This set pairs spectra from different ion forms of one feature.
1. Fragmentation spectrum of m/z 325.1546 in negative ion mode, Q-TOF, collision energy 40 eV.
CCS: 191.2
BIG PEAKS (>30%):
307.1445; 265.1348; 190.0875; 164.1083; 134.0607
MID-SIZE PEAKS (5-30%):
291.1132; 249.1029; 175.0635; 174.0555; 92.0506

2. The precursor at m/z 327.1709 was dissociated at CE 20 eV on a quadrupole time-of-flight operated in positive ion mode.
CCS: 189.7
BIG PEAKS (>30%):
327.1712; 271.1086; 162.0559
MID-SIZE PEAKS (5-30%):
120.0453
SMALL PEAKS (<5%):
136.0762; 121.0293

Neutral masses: 326.1619 from 325.1546 as [M-H]-; 326.1636 from 327.1709 as [M+H]+.
{"formula": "C19H22N2O3", "fragments": "from the [M-H]- precursor, 307.1445 C19H19N2O2-; 265.1348 C17H17N2O-; 190.0875 C11H12NO2-; 164.1083 C10H14NO-; 134.0607 C8H8NO-", "smiles": "CC(=O)Nc1ccc(C(=O)Nc2cc(C(C)(C)C)ccc2O)cc1"}
